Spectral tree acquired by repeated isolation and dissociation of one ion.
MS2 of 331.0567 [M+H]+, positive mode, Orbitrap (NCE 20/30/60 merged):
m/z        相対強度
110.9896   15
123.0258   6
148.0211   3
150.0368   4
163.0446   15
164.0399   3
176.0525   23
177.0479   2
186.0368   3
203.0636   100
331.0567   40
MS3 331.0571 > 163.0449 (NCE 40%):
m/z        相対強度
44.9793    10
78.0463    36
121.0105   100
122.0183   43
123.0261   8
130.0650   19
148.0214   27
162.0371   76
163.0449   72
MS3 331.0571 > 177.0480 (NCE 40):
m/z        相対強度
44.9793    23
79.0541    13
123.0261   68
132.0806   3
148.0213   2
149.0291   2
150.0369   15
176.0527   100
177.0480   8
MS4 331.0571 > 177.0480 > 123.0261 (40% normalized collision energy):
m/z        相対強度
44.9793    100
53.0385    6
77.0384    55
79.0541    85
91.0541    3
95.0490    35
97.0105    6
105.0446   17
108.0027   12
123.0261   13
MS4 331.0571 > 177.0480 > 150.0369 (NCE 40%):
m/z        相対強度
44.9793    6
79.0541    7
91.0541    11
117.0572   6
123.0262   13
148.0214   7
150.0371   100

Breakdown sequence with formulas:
C16H15N2O2S2+ -(C7H6O2S)-> C9H9N2S+ -(C2H2N2)-> C7H7S+
C16H15N2O2S2+ -(C7H6O2S)-> C9H9N2S+ -(CHN)-> C8H8NS+
Formula: C16H14N2O2S2
Smiles: s1c(N2CC(OC(=O)c3ccsc3)C2)nc2c(C)cccc12
